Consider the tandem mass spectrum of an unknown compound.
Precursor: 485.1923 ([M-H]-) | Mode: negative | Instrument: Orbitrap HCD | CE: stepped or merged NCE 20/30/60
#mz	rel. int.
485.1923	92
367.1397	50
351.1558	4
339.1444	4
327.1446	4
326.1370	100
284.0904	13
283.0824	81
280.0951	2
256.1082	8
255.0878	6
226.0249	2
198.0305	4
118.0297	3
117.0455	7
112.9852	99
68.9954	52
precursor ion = C26H25N6O4-
formula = C26H26N6O4
rdbe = 17
smiles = CCCn1c(=O)c2[nH]c(-c3ccc(OCC(=O)Nc4ccc(C#N)cc4)cc3)nc2n(CCC)c1=O
